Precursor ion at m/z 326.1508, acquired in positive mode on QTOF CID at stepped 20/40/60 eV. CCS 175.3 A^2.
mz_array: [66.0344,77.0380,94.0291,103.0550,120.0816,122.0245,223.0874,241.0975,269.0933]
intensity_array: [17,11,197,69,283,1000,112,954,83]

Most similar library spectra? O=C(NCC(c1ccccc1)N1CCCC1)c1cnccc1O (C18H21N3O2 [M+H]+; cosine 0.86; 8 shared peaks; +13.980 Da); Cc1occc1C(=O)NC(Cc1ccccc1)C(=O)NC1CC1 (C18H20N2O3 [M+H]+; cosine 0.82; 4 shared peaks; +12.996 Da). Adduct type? [M+H]+. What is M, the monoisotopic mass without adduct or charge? 325.1426. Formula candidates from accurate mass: C15H20FN3O4 (-0.8 ppm), C15H26ClF2NS (-2.2 ppm), C18H19N3O3 (+2.7 ppm), C12H21F2N3O5 (-4.3 ppm), C16H16FN7 (-4.9 ppm); 38 CHNOPSFCl formulas within 10 ppm. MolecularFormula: C18H19N3O3. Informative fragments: 120.0816 = phenylalanine immonium. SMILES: O=C(NC(Cc1ccccc1)C(=O)NC1CC1)c1cccnc1O.
